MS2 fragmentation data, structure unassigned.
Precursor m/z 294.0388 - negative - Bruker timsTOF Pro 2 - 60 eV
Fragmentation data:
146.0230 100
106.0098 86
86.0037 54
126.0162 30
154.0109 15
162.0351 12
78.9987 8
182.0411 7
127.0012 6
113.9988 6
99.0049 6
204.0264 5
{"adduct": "[M-H]-", "formula": "C14H8F3NO3", "rdbe": "10", "smiles": "O=C(O)c1cccc(C(=O)Nc2cc(F)c(F)cc2F)c1"}
